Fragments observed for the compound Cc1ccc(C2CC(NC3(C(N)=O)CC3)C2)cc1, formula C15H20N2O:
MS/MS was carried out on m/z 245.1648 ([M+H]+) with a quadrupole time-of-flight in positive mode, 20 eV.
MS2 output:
105.0707 7 C8H9+
117.0706 6 C9H9+
119.0865 3 C9H11+
130.0785 6 C10H10+
143.0861 4 C11H11+
145.1017 100 C11H13+
158.0972 8 C11H12N+
159.1052 3 C11H13N+
168.0939 2 C13H12+
183.1177 7 C14H15+
200.1440 21 C14H18N+
245.1652 5 C15H21N2O+
